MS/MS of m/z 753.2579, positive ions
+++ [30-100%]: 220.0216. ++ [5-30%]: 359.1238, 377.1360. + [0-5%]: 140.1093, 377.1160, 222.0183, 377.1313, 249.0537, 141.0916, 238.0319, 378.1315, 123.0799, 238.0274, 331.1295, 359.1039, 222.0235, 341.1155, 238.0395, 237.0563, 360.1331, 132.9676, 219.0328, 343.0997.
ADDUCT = [2M+H]+
FORMULA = C19H21FN2O3S
SMILES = O=C(O)CCC1CCCCN1C(=O)c1csc(Cc2ccccc2F)n1
INSTRUMENT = Bruker timsTOF Pro 2
COLLISION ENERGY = 60 eV
CCS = 261.4
